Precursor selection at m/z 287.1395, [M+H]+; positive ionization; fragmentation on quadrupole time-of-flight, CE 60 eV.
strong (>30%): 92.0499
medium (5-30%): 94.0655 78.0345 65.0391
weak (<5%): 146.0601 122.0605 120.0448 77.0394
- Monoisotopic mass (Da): 286.1317
- Based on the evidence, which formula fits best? C16H18N2O3
- Which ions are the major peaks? 120.0448 C7H6NO+, 94.0655 C6H8N+, 92.0499 C6H6N+, 78.0345 C5H4N+, 65.0391 C5H5+
- Identify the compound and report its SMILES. COc1ncccc1CN1CC(CO)Oc2ccccc21
- Proposed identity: {4-[(2-methoxypyridin-3-yl)methyl]-3,4-dihydro-2H-1,4-benzoxazin-2-yl}methanol
